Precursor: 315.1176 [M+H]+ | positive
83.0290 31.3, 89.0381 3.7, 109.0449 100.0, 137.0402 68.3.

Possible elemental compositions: C14H19FN2O3S (+0.9 ppm), C10H18N8S2 (+2.4 ppm), C14H14N6O3 (-7.7 ppm), C22H18S (-8.3 ppm), C12H23ClO7 (-9.3 ppm); 52 CHNOPSFCl formulas within 10 ppm. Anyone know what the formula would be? C14H19FN2O3S. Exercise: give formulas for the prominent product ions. 137.0402 C8H6FO+, 109.0449 C7H6F+, 89.0381 C7H5+. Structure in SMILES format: O=C(c1cc(C)ccc1F)N1CCCC(CS(N)(=O)=O)C1. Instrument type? Bruker timsTOF Pro 2. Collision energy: 60 eV. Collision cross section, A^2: 166.0.
